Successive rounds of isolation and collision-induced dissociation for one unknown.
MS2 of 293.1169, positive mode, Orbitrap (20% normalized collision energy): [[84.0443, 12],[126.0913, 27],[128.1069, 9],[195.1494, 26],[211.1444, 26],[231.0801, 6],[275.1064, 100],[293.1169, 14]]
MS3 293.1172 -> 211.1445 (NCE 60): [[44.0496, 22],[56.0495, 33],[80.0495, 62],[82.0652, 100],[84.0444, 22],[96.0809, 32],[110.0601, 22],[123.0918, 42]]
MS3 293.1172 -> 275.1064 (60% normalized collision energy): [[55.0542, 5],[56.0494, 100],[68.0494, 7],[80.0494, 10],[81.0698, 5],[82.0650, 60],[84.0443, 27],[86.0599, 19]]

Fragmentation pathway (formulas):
C11H21N2O5S+ -(H2O)-> C11H19N2O4S+
1. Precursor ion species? [M+H]+
2. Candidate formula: C11H20N2O5S
3. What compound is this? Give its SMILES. O=C(O)CCC1CCN(S(=O)(=O)N2CCOCC2)C1
